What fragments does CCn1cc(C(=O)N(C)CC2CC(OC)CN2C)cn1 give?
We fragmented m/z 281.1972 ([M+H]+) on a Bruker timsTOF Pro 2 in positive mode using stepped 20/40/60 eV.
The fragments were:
# MAJOR
281.1978; 128.1074; 95.0243; 123.0557
# MODERATE
96.0810; 94.0654; 249.1717; 82.0652
# MINOR
81.0573; 80.0497; 79.0545
